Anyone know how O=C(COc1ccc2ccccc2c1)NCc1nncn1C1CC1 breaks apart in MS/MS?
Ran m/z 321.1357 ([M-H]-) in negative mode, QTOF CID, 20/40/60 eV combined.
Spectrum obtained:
143.050 999 C10H7O-
263.130 459 C16H15N4-
223.099 186
81.046 127
142.066 113
115.054 75 C9H7-
178.062 46 C8H8N3O2-
CCS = 175.5
